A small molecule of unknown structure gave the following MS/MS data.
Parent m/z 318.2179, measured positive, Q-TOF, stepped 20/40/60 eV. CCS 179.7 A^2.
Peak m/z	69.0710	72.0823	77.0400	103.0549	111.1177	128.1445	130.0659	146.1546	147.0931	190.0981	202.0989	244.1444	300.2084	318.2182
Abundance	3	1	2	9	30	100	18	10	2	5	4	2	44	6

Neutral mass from [M+H]+: 318.2179 - 1.0073 = 317.2106 Da.
We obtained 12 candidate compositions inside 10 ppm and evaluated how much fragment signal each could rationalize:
C18H27N3O2 +0.9 ppm, 98%
C8H25F2N9O2 +2.2 ppm, 72%
C15H28FN3O3 -2.7 ppm, 82%
C11H24FN9O +5.8 ppm, 83%
C14H23N9 +9.4 ppm, 74%
Highest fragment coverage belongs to C18H27N3O2, which deviates by +0.9 ppm and has RDBE 7.
Major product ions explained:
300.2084 C18H26N3O+, loss of water (H2O)
190.0981 C10H12N3O+, loss of C8H16O
146.1546 C8H20NO+, loss of C10H8N2O
130.0659 C9H8N+, loss of C9H20N2O2
128.1445 C8H18N+, loss of C10H10N2O2
111.1177 C8H15+, loss of C10H13N3O2
103.0549 C8H7+, loss of C10H21N3O2
Substructure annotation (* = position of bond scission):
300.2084 *C(C(C)C)C(C)(C)CNC(=O)NC(C)c1cccc(C#N)c1
190.0981 *NC(=O)NC(C)c1cccc(C#N)c1
146.1546 *NCC(C)(C)C(O)C(C)C
130.0659 *C(C)c1cccc(C#N)c1
Which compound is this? 1-[1-(3-cyanophenyl)ethyl]-3-(3-hydroxy-2,2,4-trimethylpentyl)urea, C18H27N3O2, SMILES CC(NC(=O)NCC(C)(C)C(O)C(C)C)c1cccc(C#N)c1.
